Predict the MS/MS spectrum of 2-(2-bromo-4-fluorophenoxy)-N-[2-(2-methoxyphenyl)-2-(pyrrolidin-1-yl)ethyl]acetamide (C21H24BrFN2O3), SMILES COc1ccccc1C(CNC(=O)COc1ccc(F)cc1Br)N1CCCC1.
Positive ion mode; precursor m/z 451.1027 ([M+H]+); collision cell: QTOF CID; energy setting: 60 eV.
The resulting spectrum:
strong (>30%): 96.037 [C6H5F+] 124.032 [C7H5FO+] 130.066 131.074 147.075 150.092 160.077
medium (5-30%): 121.065
CCS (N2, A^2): 194.7
